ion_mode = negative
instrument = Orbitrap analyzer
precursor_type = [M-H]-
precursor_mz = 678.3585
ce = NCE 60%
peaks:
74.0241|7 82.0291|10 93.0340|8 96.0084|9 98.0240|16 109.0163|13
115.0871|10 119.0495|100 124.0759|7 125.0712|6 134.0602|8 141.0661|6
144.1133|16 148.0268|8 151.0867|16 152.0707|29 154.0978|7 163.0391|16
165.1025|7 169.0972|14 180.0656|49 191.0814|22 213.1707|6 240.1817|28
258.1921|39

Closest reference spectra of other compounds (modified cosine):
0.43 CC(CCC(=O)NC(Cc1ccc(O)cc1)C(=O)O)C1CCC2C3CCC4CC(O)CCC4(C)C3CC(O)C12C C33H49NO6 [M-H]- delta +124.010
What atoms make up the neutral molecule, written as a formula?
C30H49N9O9
Diagnostic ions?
74.0241 = glycinate
List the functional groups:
carboxylic acid, amide, phenol, primary amine, guanidine, benzene ring
Molecular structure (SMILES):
CC(C)C(NC(=O)C(CC(=O)O)NC(=O)C(CCCCN)NC(=O)C(N)CCCN=C(N)N)C(=O)NC(Cc1ccc(O)cc1)C(=O)O
Compound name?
Thymopentin
